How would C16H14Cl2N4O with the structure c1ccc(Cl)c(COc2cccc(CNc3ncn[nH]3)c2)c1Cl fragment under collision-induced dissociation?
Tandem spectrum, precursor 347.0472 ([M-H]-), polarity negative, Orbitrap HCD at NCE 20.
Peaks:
high [above 30% of base peak]:
188.069 [C9H8N4O-], 347.046 [C16H13Cl2N4O-]
mid [5-30%]:
82.028 [C2H2N4-], 187.062 [C9H7N4O-], 198.983, 201.077 [C10H9N4O-]
